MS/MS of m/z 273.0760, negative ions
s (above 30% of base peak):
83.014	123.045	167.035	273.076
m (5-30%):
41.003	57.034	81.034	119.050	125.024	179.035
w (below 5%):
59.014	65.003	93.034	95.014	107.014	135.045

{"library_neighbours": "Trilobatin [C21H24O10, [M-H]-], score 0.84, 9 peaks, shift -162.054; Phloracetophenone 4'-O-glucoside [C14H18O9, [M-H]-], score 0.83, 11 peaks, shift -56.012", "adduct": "[M-H]-", "candidate_formulas": "C7H18N2O7S (-0.7 ppm), C8H17ClF2N4S (+0.8 ppm), C15H14O5 (-3.1 ppm); 16 CHNOPSFCl formulas within 5 ppm", "formula": "C15H14O5", "rdbe": "9", "class": "Phenylpropanoids and polyketides > Linear 1,3-diarylpropanoids > Chalcones and dihydrochalcones", "np_class": "Shikimates and Phenylpropanoids > Flavonoids > Chalcones", "name": "phloretin", "smiles": "O=C(CCc1ccc(O)cc1)c1c(O)cc(O)cc1O", "instrument": "Orbitrap ID-X, MSn scans merged into one pseudo-MS2", "collision_energy": "merged NCE 20/30/40/60"}
